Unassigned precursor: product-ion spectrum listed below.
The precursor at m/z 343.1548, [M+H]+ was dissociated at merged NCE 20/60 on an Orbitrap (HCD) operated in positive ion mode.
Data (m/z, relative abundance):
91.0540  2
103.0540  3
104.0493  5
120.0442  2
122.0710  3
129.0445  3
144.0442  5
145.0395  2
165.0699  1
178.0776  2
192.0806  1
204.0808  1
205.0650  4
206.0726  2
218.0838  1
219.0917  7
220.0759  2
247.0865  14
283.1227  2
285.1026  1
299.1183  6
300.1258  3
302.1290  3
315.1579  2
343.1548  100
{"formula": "C21H18N4O", "groups": "phenol, benzene ring, pyrazole, pyrimidine", "smiles": "Cc1cc(C)n(-c2nc(-c3ccccc3)cc(-c3ccccc3O)n2)n1"}
